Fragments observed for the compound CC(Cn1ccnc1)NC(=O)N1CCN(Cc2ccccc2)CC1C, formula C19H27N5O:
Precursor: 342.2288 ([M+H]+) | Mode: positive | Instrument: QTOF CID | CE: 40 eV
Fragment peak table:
m/z 91.055 (100) C7H7+; 274.192 (98) C16H24N3O+; 127.087 (39) C6H11N2O+; 174.128 (19) C12H16N+; 141.103 (14) C7H13N2O+; 191.155 (11) C12H19N2+; 101.071 (7) C4H9N2O+; 182.129 (7) C9H16N3O+.
